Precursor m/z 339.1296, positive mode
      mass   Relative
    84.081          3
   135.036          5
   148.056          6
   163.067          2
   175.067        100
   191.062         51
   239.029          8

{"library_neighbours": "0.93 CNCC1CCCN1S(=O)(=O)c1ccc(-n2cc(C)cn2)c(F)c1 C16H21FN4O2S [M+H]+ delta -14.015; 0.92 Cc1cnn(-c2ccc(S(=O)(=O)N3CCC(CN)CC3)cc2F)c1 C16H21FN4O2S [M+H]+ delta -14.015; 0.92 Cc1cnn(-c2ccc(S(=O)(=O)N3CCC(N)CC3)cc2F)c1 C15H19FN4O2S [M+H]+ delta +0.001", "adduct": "[M+H]+", "formula": "C15H19FN4O2S", "fragments": "239.029 C10H8FN2O2S+; 175.067 C10H8FN2+; 84.081 C5H10N+", "groups": "primary amine, sulfonamide, benzene ring, pyrrolidine, pyrazole, aryl fluoride", "smiles": "Cc1cnn(-c2ccc(S(=O)(=O)N3CCCC3CN)cc2F)c1", "name": "1-{1-[3-fluoro-4-(4-methyl-1H-pyrazol-1-yl)benzenesulfonyl]pyrrolidin-2-yl}methanamine", "instrument": "Bruker timsTOF Pro 2", "collision_energy": "40 eV", "ccs": "185.7"}
